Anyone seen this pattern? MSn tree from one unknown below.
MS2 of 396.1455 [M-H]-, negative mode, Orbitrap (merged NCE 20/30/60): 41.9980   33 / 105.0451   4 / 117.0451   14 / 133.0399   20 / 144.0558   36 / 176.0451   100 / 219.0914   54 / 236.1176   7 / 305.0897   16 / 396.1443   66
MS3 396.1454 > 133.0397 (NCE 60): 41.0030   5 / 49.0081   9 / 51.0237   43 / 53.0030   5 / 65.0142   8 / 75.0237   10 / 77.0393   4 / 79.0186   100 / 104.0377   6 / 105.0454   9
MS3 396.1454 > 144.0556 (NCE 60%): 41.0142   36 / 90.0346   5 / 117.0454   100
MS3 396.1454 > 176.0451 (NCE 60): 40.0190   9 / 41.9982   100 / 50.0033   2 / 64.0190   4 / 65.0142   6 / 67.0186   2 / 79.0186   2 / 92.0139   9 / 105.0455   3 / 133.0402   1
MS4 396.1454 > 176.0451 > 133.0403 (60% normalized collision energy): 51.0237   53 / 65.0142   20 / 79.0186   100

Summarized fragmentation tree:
C23H18N5O2- -(C15H12N2O2)-> C8H6N3-
formula	C23H19N5O2
smiles	c1coc(-c2cc(C(=O)NC(Cc3ccccc3)c3nc4ccccc4[nH]3)n[nH]2)c1
